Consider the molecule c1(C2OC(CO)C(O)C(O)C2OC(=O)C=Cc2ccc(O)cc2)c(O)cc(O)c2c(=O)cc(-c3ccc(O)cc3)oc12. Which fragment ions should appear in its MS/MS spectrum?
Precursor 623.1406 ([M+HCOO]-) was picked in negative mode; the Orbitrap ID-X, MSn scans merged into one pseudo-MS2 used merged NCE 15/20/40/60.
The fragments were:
peaks = [
    (117.035, 3),
    (119.050, 4),
    (173.024, 3),
    (175.003, 3),
    (283.061, 33),
    (293.045, 100),
    (311.056, 68),
    (323.056, 3),
    (341.067, 4),
    (413.087, 50),
    (431.098, 24),
    (577.136, 10)
]
